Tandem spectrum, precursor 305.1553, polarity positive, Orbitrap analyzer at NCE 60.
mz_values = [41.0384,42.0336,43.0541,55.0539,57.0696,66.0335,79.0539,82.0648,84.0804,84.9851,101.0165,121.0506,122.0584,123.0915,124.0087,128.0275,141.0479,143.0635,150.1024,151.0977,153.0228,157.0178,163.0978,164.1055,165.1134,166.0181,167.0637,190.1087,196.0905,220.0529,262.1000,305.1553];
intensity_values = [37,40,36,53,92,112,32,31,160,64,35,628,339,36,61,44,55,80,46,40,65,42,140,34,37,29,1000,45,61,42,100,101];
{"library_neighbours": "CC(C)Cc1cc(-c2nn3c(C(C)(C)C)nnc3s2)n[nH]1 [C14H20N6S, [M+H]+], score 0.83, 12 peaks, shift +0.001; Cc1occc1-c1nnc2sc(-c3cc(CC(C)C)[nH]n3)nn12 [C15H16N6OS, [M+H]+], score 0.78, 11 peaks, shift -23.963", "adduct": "[M+H]+", "candidate_formulas": "C16H23F3S (+2.5 ppm), C13H25ClN4S (-2.7 ppm), C14H20N6S (+3.3 ppm), C10H20N6O5 (-4.9 ppm); 14 CHNOPSFCl formulas within 5 ppm", "formula": "C14H20N6S", "precursor_ion": "C14H21N6S+", "fragments": "262.1000 C11H14N6S+; 66.0335 C4H4N+; 57.0696 C4H9+", "smiles": "C(C)(C)Cc1cc(-c2nn3c(CC(C)C)nnc3s2)n[nH]1"}
